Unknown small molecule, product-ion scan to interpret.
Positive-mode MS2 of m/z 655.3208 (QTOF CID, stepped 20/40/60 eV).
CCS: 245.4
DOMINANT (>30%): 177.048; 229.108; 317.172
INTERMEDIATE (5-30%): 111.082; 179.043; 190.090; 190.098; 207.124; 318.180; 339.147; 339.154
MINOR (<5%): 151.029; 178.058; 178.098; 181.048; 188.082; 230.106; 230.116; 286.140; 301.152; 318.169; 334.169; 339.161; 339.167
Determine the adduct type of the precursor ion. [2M+Na]+
Neutral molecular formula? C15H20N6O2
Which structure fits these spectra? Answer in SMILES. NC(=O)c1cc(C2CCCN(Cc3noc(C4CC4)n3)C2)n[nH]1
